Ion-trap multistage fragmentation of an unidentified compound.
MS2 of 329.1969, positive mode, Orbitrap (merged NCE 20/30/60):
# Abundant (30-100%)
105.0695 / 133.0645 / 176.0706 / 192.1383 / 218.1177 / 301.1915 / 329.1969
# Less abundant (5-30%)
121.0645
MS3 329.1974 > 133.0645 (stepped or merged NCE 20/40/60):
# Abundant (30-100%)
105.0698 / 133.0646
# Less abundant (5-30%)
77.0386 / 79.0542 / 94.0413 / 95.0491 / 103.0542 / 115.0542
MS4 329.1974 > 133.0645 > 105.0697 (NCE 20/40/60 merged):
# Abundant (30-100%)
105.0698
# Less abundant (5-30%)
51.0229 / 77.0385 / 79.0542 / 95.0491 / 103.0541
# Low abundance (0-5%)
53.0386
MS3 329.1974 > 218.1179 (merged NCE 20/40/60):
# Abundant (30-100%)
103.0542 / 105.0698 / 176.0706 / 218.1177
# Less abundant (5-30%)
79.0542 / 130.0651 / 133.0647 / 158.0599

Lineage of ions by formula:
C18H25N4O2+ -(C9H16N4O)-> C9H9O+ -(CO)-> C8H9+
C18H25N4O2+ -(C5H9N3)-> C13H16NO2+
adduct	[M+H]+
formula	C18H24N4O2
smiles	CCCOc1ccc2c(c1)CCN(C(=O)Cc1cn(CC)nn1)C2
